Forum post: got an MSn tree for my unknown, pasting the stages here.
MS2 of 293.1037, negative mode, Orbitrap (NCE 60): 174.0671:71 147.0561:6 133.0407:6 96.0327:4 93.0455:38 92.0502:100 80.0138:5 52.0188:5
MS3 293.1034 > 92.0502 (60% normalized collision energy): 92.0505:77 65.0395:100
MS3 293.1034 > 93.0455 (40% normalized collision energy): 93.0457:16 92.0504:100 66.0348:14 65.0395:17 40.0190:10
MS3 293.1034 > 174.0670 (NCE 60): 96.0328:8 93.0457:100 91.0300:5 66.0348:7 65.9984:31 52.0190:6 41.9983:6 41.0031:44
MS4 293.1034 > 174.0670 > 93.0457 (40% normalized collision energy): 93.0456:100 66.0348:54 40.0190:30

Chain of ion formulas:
C16H13N4O2- -(C10H7N3O2)-> C6H6N-
C16H13N4O2- -(C7H5NO)-> C9H8N3O-
ADDUCT	[M-H]-
FORMULA	C16H14N4O2
NAME	DMT1 blocker 1
SMILES	n1ccccc1-n1[nH]c(C)c(C(=O)Nc2ccccc2)c1=O
